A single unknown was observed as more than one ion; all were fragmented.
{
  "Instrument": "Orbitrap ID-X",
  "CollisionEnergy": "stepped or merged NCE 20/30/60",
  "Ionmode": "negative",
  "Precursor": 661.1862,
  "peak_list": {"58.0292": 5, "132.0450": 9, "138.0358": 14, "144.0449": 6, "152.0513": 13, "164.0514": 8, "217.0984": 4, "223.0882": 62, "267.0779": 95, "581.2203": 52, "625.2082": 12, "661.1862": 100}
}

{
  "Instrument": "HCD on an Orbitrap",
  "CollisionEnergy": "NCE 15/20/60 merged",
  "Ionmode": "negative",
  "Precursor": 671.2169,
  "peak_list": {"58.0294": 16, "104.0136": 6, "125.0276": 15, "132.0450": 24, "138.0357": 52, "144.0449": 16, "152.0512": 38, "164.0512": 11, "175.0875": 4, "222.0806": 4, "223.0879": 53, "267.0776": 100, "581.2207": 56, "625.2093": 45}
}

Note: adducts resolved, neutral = 626.2168 from 661.1862 as [M+Cl]-, 626.2187 from 671.2169 as [M+HCOO]-.
Formula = C31H32F2N4O8
Fragments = from the [M+HCOO]- precursor, 625.2093 C31H31F2N4O8-; 581.2207 C30H31F2N4O6-; 267.0776 C15H11N2O3-; 223.0879 C14H11N2O-; 138.0357 C7H5FNO-
Smiles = CC(=O)NCC1CN(c2ccc(OCC3(O)CCN(c4cc5c(cc4F)c(=O)c(C(=O)O)cn5C4CC4)CC3)c(F)c2)C(=O)O1
